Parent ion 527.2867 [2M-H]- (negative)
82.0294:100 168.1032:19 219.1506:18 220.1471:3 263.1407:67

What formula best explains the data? C14H20N2O3. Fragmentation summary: 263.1407 C14H19N2O3-, 219.1506 C13H19N2O-, 168.1032 C9H14NO2-, 82.0294 C4H4NO-. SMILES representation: Cc1cc(CN2C(C(=O)O)CC3CCCCC32)no1. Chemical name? 1-[(5-methyl-1,2-oxazol-3-yl)methyl]-octahydro-1H-indole-2-carboxylic acid. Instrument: Bruker timsTOF Pro 2. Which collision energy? 40 eV. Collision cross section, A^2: 222.7.
